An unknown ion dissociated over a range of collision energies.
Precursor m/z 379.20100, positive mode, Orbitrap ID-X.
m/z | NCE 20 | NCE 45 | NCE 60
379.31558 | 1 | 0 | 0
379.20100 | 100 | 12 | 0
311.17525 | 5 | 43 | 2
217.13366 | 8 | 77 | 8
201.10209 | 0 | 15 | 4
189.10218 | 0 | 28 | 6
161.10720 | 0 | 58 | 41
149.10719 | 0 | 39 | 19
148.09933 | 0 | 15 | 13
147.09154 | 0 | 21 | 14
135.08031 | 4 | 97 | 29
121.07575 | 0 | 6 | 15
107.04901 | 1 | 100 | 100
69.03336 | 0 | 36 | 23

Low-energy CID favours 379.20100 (C23H27N2O3+), whereas high-energy CID favours 107.04901 (C7H7O+).
1. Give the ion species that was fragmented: [M+H]+
2. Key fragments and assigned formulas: 311.17525 C19H23N2O2+; 217.13366 C13H17N2O+; 201.10209 C12H13N2O+; 189.10218 C11H13N2O+; 161.10720 C10H13N2+; 149.10719 C9H13N2+; 148.09933 C9H12N2+; 147.09154 C9H11N2+
3. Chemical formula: C23H26N2O3
4. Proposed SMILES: CCOc1ccc(CC(=O)Nc2ccc3c(c2)CCCN3C(=O)C2CC2)cc1
